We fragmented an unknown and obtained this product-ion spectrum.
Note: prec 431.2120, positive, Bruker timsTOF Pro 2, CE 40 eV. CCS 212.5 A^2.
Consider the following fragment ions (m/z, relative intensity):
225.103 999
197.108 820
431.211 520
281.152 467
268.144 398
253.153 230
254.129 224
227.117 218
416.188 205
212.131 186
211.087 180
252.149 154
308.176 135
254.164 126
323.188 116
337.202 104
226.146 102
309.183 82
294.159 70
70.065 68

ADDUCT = [M+H]+
NEUTRAL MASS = 430.2039
NEUTRAL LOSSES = CH3 (a methyl radical) to 416.188
FORMULA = C22H30N4O3S
RDBE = 10
GROUPS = amide, aniline nitrogen, sulfonamide, benzene ring, pyridine, piperidine
SMILES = CCS(=O)(=O)N(C)C1CCN(C(=O)c2cncc(-c3ccc(N(C)C)cc3)c2)CC1
